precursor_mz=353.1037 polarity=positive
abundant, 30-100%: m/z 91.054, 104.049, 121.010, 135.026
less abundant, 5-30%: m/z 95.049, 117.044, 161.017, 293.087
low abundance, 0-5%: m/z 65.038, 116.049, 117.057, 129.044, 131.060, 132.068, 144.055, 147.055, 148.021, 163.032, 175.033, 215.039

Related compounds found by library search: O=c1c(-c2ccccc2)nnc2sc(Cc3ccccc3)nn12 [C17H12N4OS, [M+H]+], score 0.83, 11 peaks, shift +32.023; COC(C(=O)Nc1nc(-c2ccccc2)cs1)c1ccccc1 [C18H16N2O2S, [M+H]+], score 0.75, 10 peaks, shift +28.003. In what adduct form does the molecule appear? [M+Na]+. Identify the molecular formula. C16H18N4O2S. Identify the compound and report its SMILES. Cc1noc(C)c1CC(=O)NCC(c1cccs1)n1cccn1. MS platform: Orbitrap ID-X. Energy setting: NCE 60%.
